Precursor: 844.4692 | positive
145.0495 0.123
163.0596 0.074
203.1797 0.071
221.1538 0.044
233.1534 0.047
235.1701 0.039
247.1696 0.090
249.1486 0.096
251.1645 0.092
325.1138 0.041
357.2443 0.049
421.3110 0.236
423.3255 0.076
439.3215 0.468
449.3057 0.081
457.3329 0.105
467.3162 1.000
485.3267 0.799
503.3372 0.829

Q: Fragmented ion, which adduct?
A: [M+NH4]+
Q: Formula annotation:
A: C42H66O16
Q: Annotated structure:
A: CC1(C)CCC2(C(=O)OC3OC(COC4OC(CO)C(O)C(O)C4O)C(O)C(O)C3O)CCC3(C)C(=CCC4C5(C)CCC(O)C(C)(C(=O)O)C5CCC43C)C2C1O
Q: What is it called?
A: 6-O-Hexopyranosyl-1-O-(3,19,23-trihydroxy-23,28-dioxoolean-12-en-28-yl)hexopyranose
Q: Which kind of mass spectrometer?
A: Orbitrap ID-X
Q: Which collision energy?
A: 20% (normalized)
